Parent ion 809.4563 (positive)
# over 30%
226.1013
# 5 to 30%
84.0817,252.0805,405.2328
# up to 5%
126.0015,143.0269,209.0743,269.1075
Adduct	[2M+H]+
Formula	C21H32N4O2S
Groups	amide; urea; piperidine; thiazole
Smiles	Cc1ncsc1C(=O)NC1CCN(C(=O)NC2CCC3CCCCC3C2)CC1
Instrument	Bruker timsTOF Pro 2
Collision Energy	60 eV
Ccs	289.4
